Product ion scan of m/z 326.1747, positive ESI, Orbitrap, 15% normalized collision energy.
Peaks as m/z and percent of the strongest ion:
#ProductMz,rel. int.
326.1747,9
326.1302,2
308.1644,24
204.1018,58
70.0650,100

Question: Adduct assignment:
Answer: [M+H]+
Question: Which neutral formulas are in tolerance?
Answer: C18H25F2NS (-0.5 ppm), C20H23NO3 (-1.1 ppm), C15H26F3NOS (-4.0 ppm), C14H29Cl2N3O (-4.1 ppm); 16 CHNOPSFCl formulas within 5 ppm
Question: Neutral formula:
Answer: C20H23NO3
Question: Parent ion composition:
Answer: C20H24NO3+
Question: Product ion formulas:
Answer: 308.1644 C20H22NO2+, 204.1018 C12H14NO2+, 70.0650 C4H8N+
Question: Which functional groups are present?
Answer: amide, phenol, alcohol, benzene ring, pyrrolidine
Question: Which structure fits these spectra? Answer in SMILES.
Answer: O=C(Cc1ccc(O)cc1)N1CCCC1CC(O)c1ccccc1
